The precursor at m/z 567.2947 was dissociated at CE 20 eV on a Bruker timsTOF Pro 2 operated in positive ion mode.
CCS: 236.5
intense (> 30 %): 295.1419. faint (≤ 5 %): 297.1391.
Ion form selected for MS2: [2M+Na]+. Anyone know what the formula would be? C16H20N2O2. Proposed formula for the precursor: C32H40N4NaO4+. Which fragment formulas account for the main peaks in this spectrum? 295.1419 C16H20N2NaO2+. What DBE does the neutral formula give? 8.
